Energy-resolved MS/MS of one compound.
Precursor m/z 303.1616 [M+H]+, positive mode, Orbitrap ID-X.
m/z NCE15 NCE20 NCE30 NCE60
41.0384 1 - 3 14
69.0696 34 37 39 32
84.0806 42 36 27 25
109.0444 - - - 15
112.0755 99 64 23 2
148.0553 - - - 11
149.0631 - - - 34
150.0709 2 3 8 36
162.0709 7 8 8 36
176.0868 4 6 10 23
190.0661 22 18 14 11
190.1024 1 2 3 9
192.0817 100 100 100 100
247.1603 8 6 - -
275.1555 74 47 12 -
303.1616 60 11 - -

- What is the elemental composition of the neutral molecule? C16H19FN4O
- Inferred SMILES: Cc1c(F)cccc1-n1nnc(C(=O)N2CCCCC2)c1C
